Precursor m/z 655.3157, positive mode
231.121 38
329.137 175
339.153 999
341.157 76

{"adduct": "[2M+Na]+", "formula": "C15H20N6O2", "fragments": "231.121 C10H16N4NaO+", "name": "3-cyclopropyl-5-[(2S,4R)-4-methoxy-1-(2-methyl-1H-imidazole-4-carbonyl)pyrrolidin-2-yl]-1H-1,2,4-triazole", "smiles": "COC1CC(c2nc(C3CC3)n[nH]2)N(C(=O)c2c[nH]c(C)n2)C1", "instrument": "Bruker timsTOF Pro 2", "collision_energy": "20/40/60 eV combined"}
